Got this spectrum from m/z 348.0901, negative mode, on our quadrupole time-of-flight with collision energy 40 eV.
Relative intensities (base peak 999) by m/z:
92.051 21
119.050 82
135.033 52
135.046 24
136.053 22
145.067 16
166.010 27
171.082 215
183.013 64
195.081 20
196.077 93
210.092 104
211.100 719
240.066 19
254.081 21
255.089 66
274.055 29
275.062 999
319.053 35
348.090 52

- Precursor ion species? [M-H]-
- Molecular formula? C17H19NO5S
- Identify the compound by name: 4-(4-ethoxy-2,3-dimethylbenzenesulfonamido)benzoic acid
- Connectivity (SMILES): CCOc1ccc(S(=O)(=O)Nc2ccc(C(=O)O)cc2)c(C)c1C
